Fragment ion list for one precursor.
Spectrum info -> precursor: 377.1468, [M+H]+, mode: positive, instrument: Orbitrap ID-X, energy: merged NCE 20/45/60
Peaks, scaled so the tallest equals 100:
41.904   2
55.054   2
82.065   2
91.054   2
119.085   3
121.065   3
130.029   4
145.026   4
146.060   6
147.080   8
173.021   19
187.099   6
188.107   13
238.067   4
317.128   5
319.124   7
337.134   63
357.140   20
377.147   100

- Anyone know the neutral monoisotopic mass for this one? 376.1399
- Precursor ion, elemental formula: C20H20F3N2O2+
- Fragment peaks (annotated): 357.140 C20H19F2N2O2+; 337.134 C20H18FN2O2+; 319.124 C20H16FN2O+; 188.107 C12H14NO+; 173.021 C8H4F3O+
- Formula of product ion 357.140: C20H19F2N2O2+
- So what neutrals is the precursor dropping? FH (hydrogen fluoride) to 357.140
- Elemental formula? C20H19F3N2O2
- RDB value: 11
- Structural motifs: amide, lactam, benzene ring, trifluoromethyl
- Molecular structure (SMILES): c1(N2CCCCC2=O)ccc(NC(=O)c2ccccc2C(F)(F)F)cc1C
